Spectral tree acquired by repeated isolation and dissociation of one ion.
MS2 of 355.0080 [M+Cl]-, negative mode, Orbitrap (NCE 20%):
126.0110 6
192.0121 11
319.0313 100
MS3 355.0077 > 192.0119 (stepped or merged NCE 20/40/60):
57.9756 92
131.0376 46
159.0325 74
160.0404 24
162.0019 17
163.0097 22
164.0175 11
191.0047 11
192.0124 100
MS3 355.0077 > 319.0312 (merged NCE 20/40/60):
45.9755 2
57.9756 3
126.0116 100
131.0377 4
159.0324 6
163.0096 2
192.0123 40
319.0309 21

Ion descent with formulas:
C15H13Cl2N2O2S- -(C6H7Cl2N)-> C9H6NO2S-
C15H13Cl2N2O2S- -(ClH)-> C15H12ClN2O2S-
formula: C15H13ClN2O2S
smiles: N(C(=S)NCc1ccc2c(c1)OCO2)c1ccc(Cl)cc1
